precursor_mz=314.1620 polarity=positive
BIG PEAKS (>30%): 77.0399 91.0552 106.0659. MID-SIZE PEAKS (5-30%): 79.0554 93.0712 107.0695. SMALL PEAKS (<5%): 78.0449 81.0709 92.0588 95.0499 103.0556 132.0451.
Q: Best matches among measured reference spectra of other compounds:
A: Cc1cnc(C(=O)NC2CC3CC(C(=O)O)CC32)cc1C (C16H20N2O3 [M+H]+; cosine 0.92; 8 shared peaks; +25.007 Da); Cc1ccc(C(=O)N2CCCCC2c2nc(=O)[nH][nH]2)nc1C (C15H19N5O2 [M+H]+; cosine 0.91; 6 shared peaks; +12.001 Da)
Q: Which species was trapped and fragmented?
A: [M+H]+
Q: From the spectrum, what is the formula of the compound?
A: C16H19N5O2
Q: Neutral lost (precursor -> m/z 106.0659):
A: C9H12N4O2
Q: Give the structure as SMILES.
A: O1CCC2(CC1)CC2C(=O)Nc1ccc(Cc2nnn[nH]2)cc1
Q: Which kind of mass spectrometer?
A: Bruker timsTOF Pro 2
Q: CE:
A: 60 eV
Q: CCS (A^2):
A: 182.2
